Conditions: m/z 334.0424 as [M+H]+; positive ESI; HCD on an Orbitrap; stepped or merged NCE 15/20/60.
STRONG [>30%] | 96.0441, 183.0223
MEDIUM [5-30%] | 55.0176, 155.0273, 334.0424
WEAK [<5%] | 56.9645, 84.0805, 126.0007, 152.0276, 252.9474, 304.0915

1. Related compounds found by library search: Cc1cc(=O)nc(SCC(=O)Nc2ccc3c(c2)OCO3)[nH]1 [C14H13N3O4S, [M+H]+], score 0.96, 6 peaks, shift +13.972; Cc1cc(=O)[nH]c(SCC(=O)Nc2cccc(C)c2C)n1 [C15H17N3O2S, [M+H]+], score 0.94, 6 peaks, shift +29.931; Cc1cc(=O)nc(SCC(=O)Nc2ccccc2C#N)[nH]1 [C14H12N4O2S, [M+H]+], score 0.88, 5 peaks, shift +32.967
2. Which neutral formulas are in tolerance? C13H11N5O2S2 (-0.9 ppm), C10H9F2N5O4S (+2.4 ppm), C9H14ClF2N3O4S (-3.1 ppm); 46 CHNOPSFCl formulas within 5 ppm
3. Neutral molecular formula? C13H11N5O2S2
4. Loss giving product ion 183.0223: C6H5N3S
5. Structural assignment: Cc1cc(=O)nc(SCC(=O)Nc2cccc3nsnc23)[nH]1
